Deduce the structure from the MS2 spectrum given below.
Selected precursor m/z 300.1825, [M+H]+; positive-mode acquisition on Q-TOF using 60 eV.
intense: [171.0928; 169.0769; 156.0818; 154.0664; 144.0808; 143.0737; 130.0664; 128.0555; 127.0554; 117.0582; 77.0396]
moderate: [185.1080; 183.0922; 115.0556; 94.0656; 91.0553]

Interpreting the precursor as [M+H]+ gives M = 300.1825 - 1.0073, i.e. 299.1752 Da.
Tolerance 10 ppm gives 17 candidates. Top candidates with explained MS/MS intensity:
C13H22FN5O2 -1.8 ppm, 34%
C16H21N5O +2.0 ppm, 86%
C8H25N7O3S +4.2 ppm, 36%
The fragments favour C16H21N5O (+2.0 ppm; RDBE 9).
Peak-by-peak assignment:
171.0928 C11H11N2+, loss of C5H11N3O
169.0769 C11H9N2+, loss of C5H13N3O
77.0396 C6H5+, loss of C10H17N5O; phenyl
Fragments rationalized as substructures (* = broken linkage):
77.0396 *c1ccccc1
Formula C16H21N5O - structure CC(C)NC(=O)CN1CCc2c(nnn2-c2ccccc2)C1.
